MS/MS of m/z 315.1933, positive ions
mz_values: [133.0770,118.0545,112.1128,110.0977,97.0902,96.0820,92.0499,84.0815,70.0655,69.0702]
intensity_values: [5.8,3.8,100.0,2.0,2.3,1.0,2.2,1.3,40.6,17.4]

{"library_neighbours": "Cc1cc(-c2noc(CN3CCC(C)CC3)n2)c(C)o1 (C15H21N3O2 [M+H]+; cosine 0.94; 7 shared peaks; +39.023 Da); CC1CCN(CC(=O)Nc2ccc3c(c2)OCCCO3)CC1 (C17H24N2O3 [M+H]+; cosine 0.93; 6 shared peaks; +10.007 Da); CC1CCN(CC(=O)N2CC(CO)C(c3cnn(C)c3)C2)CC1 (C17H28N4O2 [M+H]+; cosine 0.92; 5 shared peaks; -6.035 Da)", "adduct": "[M+H]+", "candidate_formulas": "C16H22N6O (+1.6 ppm), C13H23FN6O2 (-2.0 ppm), C12H28ClFN4O2 (-7.8 ppm), C10H27ClN6O3 (+8.6 ppm); 23 CHNOPSFCl formulas within 10 ppm", "formula": "C16H22N6O", "fragments": "133.0770 C8H9N2+; 118.0545 C7H6N2+; 112.1128 C7H14N+; 70.0655 C4H8N+; 69.0702 C5H9+", "groups": "amide; tertiary amine; benzene ring; piperidine", "smiles": "CC1CCN(CC(=O)Nc2cccc(-c3nnnn3C)c2)CC1", "instrument": "Bruker timsTOF Pro 2", "collision_energy": "60 eV", "ccs": "181.3"}
